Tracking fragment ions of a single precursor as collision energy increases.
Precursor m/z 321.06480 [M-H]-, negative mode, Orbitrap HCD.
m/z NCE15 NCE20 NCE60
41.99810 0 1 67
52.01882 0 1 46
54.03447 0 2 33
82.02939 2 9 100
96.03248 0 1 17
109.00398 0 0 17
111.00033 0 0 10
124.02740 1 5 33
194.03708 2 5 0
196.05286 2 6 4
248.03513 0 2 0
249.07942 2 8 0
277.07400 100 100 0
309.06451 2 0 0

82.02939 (C4H4NO-) becomes the base peak at high energy, while 277.07400 (C14H14ClN2O2-) holds that role at low energy.
FORMULA: C15H15ClN2O4
SMILES: c1cc(Cl)ccc1C(CC)(NC(=O)c1ncoc1C)C(=O)O
